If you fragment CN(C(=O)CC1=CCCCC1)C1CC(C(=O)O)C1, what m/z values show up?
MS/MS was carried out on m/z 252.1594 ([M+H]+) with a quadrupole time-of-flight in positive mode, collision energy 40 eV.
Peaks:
71.049, int 85 <C4H7O+>
77.038, int 43 <C6H5+>
79.055, int 179 <C6H7+>
80.062, int 26 <C6H8+>
81.033, int 124 <C5H5O+>
81.070, int 219 <C6H9+>
84.081, int 224 <C5H10N+>
91.055, int 26 <C7H7+>
93.070, int 43 <C7H9+>
95.086, int 660 <C7H11+>
99.044, int 263 <C5H7O2+>
105.070, int 25 <C8H9+>
110.061, int 40 <C6H8NO+>
112.076, int 999 <C6H10NO+>
123.080, int 43 <C8H11O+>
130.087, int 85 <C6H12NO2+>
Collision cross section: 163.1
